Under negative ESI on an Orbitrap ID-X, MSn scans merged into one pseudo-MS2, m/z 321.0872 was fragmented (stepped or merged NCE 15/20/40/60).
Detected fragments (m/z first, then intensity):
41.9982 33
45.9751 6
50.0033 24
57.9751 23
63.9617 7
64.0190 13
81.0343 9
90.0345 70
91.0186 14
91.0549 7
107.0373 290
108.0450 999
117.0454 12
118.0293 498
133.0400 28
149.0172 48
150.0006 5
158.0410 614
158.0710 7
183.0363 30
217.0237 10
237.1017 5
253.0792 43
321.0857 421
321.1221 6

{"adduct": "[M-H]-", "neutral_mass": "322.0951", "precursor_ion": "C16H15F2N2OS-", "fragments": "118.0293 C7H4NO-; 108.0450 C6H6NO-; 107.0373 C6H5NO-", "formula": "C16H16F2N2OS", "rdbe": "9", "class": "Benzenoids > Benzene and substituted derivatives > N-phenylthioureas", "groups": "aniline nitrogen, benzene ring", "smiles": "FC(F)Oc1ccccc1NC(=S)NCCc1ccccc1"}
